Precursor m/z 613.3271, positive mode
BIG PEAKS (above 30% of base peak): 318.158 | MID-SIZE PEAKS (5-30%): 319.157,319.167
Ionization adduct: [2M+Na]+. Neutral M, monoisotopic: 295.1685. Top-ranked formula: C18H21N3O. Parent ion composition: C36H42N6NaO2+. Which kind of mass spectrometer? Bruker timsTOF Pro 2. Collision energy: 20 eV. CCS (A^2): 269.5.
